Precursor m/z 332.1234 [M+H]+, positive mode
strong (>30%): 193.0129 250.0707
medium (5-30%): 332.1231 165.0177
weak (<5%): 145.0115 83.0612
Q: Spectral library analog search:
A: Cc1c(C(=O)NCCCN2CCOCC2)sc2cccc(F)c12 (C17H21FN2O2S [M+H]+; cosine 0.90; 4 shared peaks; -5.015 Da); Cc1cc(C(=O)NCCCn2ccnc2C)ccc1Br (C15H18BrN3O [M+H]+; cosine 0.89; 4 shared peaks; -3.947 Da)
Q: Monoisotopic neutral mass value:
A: 331.1155
Q: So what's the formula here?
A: C17H18FN3OS
Q: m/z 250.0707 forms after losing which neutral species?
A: C4H6N2
Q: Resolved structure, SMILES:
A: Cc1c(C(=O)NCCCn2ccnc2C)sc2cccc(F)c12
Q: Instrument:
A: Bruker timsTOF Pro 2
Q: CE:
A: stepped 20/40/60 eV
Q: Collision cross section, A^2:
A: 177.4
